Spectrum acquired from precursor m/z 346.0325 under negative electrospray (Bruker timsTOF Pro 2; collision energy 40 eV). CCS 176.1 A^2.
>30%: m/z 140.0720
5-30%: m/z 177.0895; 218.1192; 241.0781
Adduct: [M-H]-
Candidate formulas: C8H15Cl2N5O6 (-0.5 ppm), C14H15ClFNO4S (+1.0 ppm), C15H16ClF2NS2 (+4.9 ppm), C15H10FN3O4S (+6.3 ppm); 110 CHNOPSFCl formulas within 10 ppm
What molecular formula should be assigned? C14H15ClFNO4S
What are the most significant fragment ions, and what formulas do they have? 140.0720 C7H10NO2-
Inferred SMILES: C(c1c(F)cccc1Cl)S(=O)(=O)N1C2CCC1C(C(=O)O)C2
